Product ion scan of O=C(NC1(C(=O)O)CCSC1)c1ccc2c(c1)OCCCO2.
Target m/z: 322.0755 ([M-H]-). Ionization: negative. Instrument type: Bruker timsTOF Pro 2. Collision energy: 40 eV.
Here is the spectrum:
<peaks>
149.0608/22 [C9H9O2-]
161.0605/3 [C10H9O2-]
173.0479/9
190.0870/3 [C11H12NO2-]
191.0709/49
232.0975/100 [C13H14NO3-]
</peaks>
Collision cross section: 182.6
